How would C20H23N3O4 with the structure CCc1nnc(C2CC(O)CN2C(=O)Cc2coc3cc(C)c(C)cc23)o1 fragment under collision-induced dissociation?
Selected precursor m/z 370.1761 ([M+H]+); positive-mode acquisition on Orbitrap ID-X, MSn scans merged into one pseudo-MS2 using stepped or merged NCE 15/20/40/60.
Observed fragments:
58.065 35
65.038 95
68.049 172
86.060 283
91.054 497
99.055 46
103.054 21
105.070 22
115.054 222
116.062 309
128.062 38
129.070 94
131.085 418
144.057 27
159.080 817
184.108 127
187.075 999
370.176 97
